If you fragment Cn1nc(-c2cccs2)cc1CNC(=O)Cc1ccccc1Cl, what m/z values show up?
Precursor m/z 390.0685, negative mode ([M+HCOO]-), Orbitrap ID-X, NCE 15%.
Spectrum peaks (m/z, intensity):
44.9976 100
344.0629 97 C17H15ClN3OS-
125.0156 16
